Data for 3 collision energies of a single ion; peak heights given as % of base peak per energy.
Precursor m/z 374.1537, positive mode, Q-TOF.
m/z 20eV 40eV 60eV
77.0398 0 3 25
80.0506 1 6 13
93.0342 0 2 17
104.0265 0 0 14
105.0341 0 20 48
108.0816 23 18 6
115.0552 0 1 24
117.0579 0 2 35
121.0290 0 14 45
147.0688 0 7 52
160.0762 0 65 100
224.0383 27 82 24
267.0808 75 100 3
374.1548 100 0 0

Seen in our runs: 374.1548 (C19H24N3O3S+) tops the low-energy scan, 160.0762 (C10H10NO+) tops the high-energy scan.
Q: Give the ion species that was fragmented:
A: [M+H]+
Q: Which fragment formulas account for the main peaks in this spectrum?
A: 267.0808 C12H15N2O3S+; 224.0383 C10H10NO3S+; 160.0762 C10H10NO+; 147.0688 C9H9NO+; 117.0579 C8H7N+; 115.0552 C9H7+; 108.0816 C7H10N+; 105.0341 C7H5O+
Q: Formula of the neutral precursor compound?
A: C19H23N3O3S
Q: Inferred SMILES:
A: C=CCNS(=O)(=O)c1ccc(C(=O)N2CCn3cccc3C2CC)cc1
